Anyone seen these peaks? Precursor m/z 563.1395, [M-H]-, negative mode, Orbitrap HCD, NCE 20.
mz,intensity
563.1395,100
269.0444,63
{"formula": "C26H28O14", "fragments": "269.0444 C15H9O5-", "class": "Flavonoids / Flavonoid glycosides", "groups": "phenol, alcohol, glycoside, benzene ring", "name": "apiin", "smiles": "O=c1cc(-c2ccc(O)cc2)oc2cc(OC3OC(CO)C(O)C(O)C3OC3OCC(O)(CO)C3O)cc(O)c12", "reported_from": "Petroselinum crispum, Linum salsoloides, Limonium axillare, Lens culinaris and others"}
